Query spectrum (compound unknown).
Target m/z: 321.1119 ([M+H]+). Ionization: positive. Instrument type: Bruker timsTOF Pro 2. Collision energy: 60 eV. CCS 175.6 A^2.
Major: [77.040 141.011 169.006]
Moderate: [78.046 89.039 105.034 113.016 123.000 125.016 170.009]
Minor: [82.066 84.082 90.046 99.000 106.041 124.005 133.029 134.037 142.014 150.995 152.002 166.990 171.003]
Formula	C15H17ClN4O2
Groups	carboxylic acid, tertiary amine, benzene ring, piperidine, aryl chloride
Smiles	O=C(O)c1ccc(Cl)c(CN2CCCC(n3cncn3)C2)c1
